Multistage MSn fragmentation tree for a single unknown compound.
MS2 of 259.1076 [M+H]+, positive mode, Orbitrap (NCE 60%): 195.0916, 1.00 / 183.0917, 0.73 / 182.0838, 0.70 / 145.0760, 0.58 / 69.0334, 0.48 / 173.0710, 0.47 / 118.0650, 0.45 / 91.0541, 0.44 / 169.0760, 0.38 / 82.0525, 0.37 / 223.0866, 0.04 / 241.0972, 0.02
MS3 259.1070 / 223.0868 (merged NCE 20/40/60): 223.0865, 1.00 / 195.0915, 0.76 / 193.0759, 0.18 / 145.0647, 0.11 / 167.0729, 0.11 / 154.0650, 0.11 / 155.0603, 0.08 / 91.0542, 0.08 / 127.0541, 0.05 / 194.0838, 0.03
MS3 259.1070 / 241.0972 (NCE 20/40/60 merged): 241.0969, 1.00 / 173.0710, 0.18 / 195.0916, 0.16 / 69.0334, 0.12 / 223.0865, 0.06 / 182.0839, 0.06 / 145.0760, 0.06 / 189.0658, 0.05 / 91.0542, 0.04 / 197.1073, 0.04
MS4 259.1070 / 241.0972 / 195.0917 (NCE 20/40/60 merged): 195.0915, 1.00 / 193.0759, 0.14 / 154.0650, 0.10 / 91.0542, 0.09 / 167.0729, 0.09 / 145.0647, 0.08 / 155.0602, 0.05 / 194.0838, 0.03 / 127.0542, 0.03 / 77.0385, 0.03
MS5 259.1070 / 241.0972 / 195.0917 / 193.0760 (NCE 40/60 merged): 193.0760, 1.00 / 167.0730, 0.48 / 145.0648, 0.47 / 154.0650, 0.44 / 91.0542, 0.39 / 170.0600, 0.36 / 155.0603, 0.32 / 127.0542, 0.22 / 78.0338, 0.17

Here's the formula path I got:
C14H15N2O3+, minus H4O2 gives C14H11N2O+
C14H15N2O3+, minus H2O gives C14H13N2O2+, minus CH2O2 gives C13H11N2+, minus H2 gives C13H9N2+
Which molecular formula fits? C14H14N2O3. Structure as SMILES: O=C(O)C1CCOC1c1nccn1-c1ccccc1.
